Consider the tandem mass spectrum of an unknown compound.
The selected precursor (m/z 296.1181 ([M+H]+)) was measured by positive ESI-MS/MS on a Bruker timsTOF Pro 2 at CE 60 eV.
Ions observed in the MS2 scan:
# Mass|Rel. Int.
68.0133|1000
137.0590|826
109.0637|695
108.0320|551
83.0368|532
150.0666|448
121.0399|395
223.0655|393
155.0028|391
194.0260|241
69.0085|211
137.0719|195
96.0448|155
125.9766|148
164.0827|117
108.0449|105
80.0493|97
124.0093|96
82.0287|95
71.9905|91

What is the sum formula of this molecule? C12H17N5O2S. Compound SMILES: n12nc(NCC(=O)NCC)sc1nc(CCC)cc2=O. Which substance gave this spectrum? N-ethyl-2-({5-oxo-7-propyl-5H-[1,3,4]thiadiazolo[3,2-a]pyrimidin-2-yl}amino)acetamide.
